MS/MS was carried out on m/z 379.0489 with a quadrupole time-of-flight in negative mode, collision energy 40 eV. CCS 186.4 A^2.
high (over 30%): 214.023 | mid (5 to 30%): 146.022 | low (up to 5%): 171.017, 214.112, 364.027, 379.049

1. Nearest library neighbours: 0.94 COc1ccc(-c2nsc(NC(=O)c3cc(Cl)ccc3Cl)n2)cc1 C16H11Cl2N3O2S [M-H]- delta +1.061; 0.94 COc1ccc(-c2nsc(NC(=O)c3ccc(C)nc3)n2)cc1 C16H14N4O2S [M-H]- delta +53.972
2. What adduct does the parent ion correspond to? [M-H]-
3. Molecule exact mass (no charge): 380.0555
4. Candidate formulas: C16H11F3N4O2S (+1.8 ppm), C15H22Cl2N2OS2 (+2.9 ppm), C11H9ClF4N8O (+9.9 ppm); 191 CHNOPSFCl formulas within 10 ppm
5. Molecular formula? C16H11F3N4O2S
6. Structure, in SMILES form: COc1ccc(-c2nsc(NC(=O)c3cccnc3C(F)(F)F)n2)cc1
